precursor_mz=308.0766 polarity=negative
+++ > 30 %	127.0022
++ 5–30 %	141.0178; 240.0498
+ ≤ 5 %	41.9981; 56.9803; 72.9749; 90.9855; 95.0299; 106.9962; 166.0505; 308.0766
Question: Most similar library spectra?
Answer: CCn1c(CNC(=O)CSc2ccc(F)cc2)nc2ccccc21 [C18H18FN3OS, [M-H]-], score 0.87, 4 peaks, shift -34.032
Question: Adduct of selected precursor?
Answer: [M-H]-
Question: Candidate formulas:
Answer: C15H16FNO3S (+1.2 ppm), C10H11F4N5O2 (-3.3 ppm), C9H12N9O2P (-4.1 ppm), C11H15F3N3O2P (-4.9 ppm); 23 CHNOPSFCl formulas within 5 ppm
Question: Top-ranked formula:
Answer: C15H16FNO3S
Question: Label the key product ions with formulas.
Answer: 240.0498 C11H11FNO2S-; 141.0178 C7H6FS-; 127.0022 C6H4FS-; 41.9981 CNO-
Question: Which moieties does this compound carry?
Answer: amide; alcohol; thioether; benzene ring; furan; aryl fluoride
Question: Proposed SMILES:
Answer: o1cccc1C(C)(O)CNC(=O)CSc1ccc(F)cc1
Question: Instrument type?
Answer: Orbitrap ID-X, MSn scans merged into one pseudo-MS2
Question: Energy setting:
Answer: stepped or merged NCE 20/30/40/60
